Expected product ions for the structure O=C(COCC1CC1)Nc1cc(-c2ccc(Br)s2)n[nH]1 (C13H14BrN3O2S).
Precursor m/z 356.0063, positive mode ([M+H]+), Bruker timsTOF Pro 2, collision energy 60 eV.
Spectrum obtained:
84.004	182 = C4H4S+
109.011	87
110.008	98
120.998	98
121.012	114
122.019	290
123.014	246
132.998	103 = C7H3NS+
133.063	88
136.022	468
144.056	114
150.025	641 = C7H6N2S+
165.037	853
175.020	384
176.029	507 = C8H6N3S+
177.036	999
187.917	272
199.917	693
243.954	115 = C7H7BrN3S+
253.939	126 = C8H5BrN3S+
